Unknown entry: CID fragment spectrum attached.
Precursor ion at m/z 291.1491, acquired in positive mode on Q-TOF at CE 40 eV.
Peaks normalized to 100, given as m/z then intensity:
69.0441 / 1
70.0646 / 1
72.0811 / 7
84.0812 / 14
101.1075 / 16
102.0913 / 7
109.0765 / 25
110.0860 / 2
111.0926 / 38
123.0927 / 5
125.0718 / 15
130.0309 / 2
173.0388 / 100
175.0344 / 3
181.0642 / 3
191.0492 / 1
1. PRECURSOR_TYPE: [M+H]+
2. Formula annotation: C11H22N4O3S
3. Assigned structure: Cc1nn(C)c(C)c1S(=O)(=O)NC(CO)CN(C)C
